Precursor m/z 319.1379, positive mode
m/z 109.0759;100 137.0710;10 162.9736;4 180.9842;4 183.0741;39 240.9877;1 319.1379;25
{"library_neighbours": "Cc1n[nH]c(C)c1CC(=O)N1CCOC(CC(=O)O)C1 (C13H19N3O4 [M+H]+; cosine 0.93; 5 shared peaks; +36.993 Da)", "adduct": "[M+H]+", "neutral_mass": "318.1304", "candidate_formulas": "C9H23ClN4O6 (0.0 ppm), C13H17F3N4O2 (+0.8 ppm), C12H24F2O5S (-2.0 ppm), C16H19FN4S (-2.6 ppm), C14H22O8 (-2.7 ppm); 23 CHNOPSFCl formulas within 5 ppm", "formula": "C13H17F3N4O2", "precursor_ion": "C13H18F3N4O2+", "fragments": "183.0741 C6H10F3N2O+, 137.0710 C7H9N2O+, 109.0759 C6H9N2+", "smiles": "CC(C(=O)N1CC(C(N)=O)C(C(F)(F)F)C1)c1cnn(C)c1", "instrument": "Orbitrap ID-X", "collision_energy": "NCE 20%"}
